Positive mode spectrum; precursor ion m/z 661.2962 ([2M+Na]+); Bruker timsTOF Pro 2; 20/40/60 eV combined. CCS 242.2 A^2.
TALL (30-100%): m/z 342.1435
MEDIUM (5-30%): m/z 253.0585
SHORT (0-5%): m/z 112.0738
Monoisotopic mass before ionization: 319.1532
Candidate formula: C16H21N3O4
Give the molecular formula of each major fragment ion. 342.1435 C16H21N3NaO4+; 253.0585 C12H10N2NaO3+; 112.0738 C4H11NNaO+
What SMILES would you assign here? CCOC(=O)c1[nH]c2ccccc2c1NC(=O)N(CC)CCO
